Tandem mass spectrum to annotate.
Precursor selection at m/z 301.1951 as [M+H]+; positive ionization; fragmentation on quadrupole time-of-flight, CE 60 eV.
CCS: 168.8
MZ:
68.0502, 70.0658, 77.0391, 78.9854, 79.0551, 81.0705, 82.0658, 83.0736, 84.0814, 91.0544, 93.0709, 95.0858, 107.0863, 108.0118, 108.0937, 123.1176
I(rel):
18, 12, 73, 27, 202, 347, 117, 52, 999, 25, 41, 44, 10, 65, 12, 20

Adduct [M+H]+ -> M = 301.1951 - 1.0073 = 300.1878 Da
With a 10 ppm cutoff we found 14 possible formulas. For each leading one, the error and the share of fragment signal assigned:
C13H22F2N6 +1.4 ppm, 99%
C15H28N2O2S +2.2 ppm, 100%
C10H23F3N6O -2.4 ppm, 64%
C15H25FN2O3 +9.7 ppm, 96%
Although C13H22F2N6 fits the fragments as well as C15H28N2O2S does, the formula is C15H28N2O2S (+2.2 ppm, RDBE 3).
Explaining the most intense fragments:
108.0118 C2H6NO2S+, loss of C13H23N
95.0858 C7H11+, loss of C8H18N2O2S
93.0709 C7H9+, loss of C8H20N2O2S
84.0814 C5H10N+, loss of C10H19NO2S; tetrahydropyridinium (piperidine type)
83.0736 C5H9N+, loss of C10H20NO2S
82.0658 C5H8N+, loss of C10H21NO2S
81.0705 C6H9+, loss of C9H20N2O2S
79.0551 C6H7+, loss of C9H22N2O2S
77.0391 C6H5+, loss of C9H24N2O2S
The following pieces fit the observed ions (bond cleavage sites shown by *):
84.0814 *C1CCN(*)CC1
83.0736 *C1CCN(*)CC1
82.0658 *C1CCN(*)CC1
The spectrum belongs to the C15H28N2O2S compound CC1=CCCC(C)C1CNC1CCN(S(C)(=O)=O)CC1.
